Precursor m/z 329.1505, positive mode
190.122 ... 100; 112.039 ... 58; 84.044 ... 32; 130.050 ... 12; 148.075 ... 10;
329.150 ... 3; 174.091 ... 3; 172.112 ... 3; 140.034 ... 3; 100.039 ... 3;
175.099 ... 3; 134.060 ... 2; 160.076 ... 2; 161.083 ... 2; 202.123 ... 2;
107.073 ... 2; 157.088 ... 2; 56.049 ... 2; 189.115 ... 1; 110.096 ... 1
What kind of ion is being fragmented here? [M+H]+. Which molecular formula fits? C18H20N2O4. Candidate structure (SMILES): N1(CC(=O)Oc2ccc3c(c2)C(C)=CC(C)(C)N3)C(=O)CCC1=O. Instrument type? Orbitrap ID-X. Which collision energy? NCE 45%.
